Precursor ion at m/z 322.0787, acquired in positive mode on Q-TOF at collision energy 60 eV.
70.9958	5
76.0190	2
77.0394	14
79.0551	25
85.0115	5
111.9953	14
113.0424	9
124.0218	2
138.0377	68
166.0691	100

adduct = [M+H]+
formula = C15H16ClN3OS
groups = amide; pyridine; thiazole; aryl chloride
smiles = O=C(NCCc1nc2c(s1)CCCC2)c1ccc(Cl)cn1
name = 5-chloro-N-[2-(4,5,6,7-tetrahydro-1,3-benzothiazol-2-yl)ethyl]pyridine-2-carboxamide
